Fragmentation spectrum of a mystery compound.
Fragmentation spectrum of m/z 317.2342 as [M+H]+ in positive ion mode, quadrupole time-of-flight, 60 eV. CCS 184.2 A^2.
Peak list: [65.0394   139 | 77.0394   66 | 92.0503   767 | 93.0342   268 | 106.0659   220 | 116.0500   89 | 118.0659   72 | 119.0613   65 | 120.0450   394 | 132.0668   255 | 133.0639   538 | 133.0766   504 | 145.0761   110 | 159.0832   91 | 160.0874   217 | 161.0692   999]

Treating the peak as [M+H]+ leaves a neutral of 317.2342 - 1.0073 = 316.2269 Da.
10 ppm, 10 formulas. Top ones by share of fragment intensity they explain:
C15H29FN4O2 -1.7 ppm, 6%
C18H28N4O +1.9 ppm, 72%
C16H33N2O2P -3.3 ppm, 7%
C13H28F4N4 +6.1 ppm, 21%
C11H25FN10 +6.8 ppm, 57%
The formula C18H28N4O best accounts for the observed fragments, at +1.9 ppm and RDBE 7.
Reading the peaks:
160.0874 C9H10N3+, loss of C9H19NO
145.0761 C9H9N2+, loss of C9H20N2O
133.0766 C8H9N2+, loss of C10H20N2O
132.0668 C8H8N2+, loss of C10H21N2O
119.0613 C7H7N2+, loss of C11H22N2O
118.0659 C8H8N+, loss of C10H21N3O
116.0500 C8H6N+, loss of C10H23N3O
77.0394 C6H5+, loss of C12H24N4O
65.0394 C5H5+, loss of C13H24N4O
Interpreted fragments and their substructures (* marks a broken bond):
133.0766 *c1cnc(C)nc1C1CC1
132.0668 *c1cnc(C)nc1C1CC1
119.0613 *c1ncc(*)c(C2CC2)n1
Formula C18H28N4O - structure Cc1ncc(C(=O)NCCN2CCCC(C)(C)C2)c(C2CC2)n1.
